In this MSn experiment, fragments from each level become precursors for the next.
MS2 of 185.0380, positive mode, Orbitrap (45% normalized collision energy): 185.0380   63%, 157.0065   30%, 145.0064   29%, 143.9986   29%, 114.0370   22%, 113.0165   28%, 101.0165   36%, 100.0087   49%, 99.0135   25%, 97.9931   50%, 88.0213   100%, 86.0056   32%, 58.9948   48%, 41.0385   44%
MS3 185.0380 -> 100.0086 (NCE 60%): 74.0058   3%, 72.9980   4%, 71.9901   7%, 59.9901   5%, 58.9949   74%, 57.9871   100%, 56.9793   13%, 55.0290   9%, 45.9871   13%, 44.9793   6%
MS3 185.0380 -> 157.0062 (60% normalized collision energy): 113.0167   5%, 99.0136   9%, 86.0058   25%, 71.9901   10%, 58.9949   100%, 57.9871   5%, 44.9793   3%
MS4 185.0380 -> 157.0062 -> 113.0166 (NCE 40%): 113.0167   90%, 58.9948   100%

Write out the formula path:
C7H9N2O2S+ -(C4H5O2)-> C3H4N2S+
C7H9N2O2S+ -(C2H4)-> C5H5N2O2S+ -(CO2)-> C4H5N2S+
{"adduct": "[M+H]+", "formula": "C7H8N2O2S", "smiles": "O=C(O)c1cnc(NC2CC2)s1"}
